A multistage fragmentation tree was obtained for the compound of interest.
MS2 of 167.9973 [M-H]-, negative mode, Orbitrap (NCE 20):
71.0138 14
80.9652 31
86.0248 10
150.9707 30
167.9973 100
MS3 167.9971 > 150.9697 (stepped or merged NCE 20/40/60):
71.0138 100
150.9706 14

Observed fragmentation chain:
C3H6NO5S- -(H3N)-> C3H3O5S-
Q: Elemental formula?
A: C3H7NO5S
Q: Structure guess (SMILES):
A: NC(CS(=O)(=O)O)C(=O)O
Q: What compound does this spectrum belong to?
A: L-Cysteic acid
